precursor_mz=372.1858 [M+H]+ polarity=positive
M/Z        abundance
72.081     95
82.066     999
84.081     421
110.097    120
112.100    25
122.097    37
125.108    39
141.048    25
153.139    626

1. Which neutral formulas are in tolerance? C19H25N5OS (+1.5 ppm), C11H21F4N9O (-5.4 ppm), C15H31ClFN3O2S (-6.5 ppm); 56 CHNOPSFCl formulas within 10 ppm
2. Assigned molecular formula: C19H25N5OS
3. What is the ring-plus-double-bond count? 10
4. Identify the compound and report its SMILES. Cc1ccc(NC(=O)c2nnc(CN3CCC(N4CCCC4)C3)s2)cc1
5. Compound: 5-({[1,3'-bipyrrolidin]-1'-yl}methyl)-N-(4-methylphenyl)-1,3,4-thiadiazole-2-carboxamide
6. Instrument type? Bruker timsTOF Pro 2
7. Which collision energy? 40 eV
8. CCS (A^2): 195.8
